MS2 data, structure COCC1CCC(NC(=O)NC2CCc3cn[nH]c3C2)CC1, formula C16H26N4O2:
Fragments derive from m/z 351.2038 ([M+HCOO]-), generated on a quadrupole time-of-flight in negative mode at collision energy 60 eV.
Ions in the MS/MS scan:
mz:122.0721 ab:100.0
mz:107.0476 ab:71.4
mz:119.0617 ab:15.4
Collision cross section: 262.4
